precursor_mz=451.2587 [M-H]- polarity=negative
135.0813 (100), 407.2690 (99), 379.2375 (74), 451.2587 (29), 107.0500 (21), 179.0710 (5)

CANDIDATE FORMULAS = C21H37N6O3P (-1.1 ppm), C25H38F2N2OS (-2.9 ppm), C24H46Cl2OS (+2.9 ppm), C27H36N2O4 (-3.4 ppm), C20H36ClF3N6 (+3.9 ppm); 43 CHNOPSFCl formulas within 5 ppm
FORMULA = C27H36N2O4
CLASS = Organoheterocyclic compounds > Piperidines > Phenylpiperidines
NP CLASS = Terpenoids > Diterpenoids > Abietane diterpenoids
NAME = Repaglinide
SMILES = CCOc1cc(CC(=O)NC(CC(C)C)c2ccccc2N2CCCCC2)ccc1C(=O)O
REPORTED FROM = Salvia regla
INSTRUMENT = Orbitrap ID-X
COLLISION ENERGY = 20% (normalized)
